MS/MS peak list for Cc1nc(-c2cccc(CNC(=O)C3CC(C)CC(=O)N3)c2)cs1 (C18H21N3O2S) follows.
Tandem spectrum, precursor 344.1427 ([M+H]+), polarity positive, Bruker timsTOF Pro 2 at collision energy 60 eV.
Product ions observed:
peak_mz = { 68.9799,103.0546,115.0547,121.0108,147.0267,173.0297,187.0453,188.0532 };
RelativeIntensity = { 4,20,5,3,100,4,3,33 };
